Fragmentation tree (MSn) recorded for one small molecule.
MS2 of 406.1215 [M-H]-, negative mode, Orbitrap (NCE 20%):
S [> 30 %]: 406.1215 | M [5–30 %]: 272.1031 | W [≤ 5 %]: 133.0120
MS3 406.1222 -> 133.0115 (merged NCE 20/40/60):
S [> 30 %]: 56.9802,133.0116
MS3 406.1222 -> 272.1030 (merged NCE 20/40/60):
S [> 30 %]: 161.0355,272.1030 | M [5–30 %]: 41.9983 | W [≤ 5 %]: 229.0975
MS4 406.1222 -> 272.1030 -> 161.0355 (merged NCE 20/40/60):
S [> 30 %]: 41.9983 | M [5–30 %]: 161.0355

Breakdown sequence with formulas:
C22H20N3O3S- -(C14H15N3O3)-> C8H5S-
C22H20N3O3S- -(C8H6S)-> C14H14N3O3- -(C6H9NO)-> C8H5N2O2-
Give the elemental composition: C22H21N3O3S
Compound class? Benzothiophenes / 1-benzothiophenes
Give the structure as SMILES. O=C(Nc1ccccc1C(=O)NC1CCCCNC1=O)c1cc2ccccc2s1
Identified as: ANA-12
